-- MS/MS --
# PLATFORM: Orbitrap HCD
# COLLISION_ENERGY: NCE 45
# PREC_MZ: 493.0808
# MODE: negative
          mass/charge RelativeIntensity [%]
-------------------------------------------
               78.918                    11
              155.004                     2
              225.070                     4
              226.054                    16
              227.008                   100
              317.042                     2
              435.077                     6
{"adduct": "[M-H]-", "formula": "C22H27BrN2O4S", "groups": "amide, sulfonamide, benzene ring, pyrrolidine, aryl bromide", "smiles": "Cc1cc(OCC(=O)Nc2ccc(S(=O)(=O)N3CCCC3)cc2)c(C(C)C)cc1Br"}
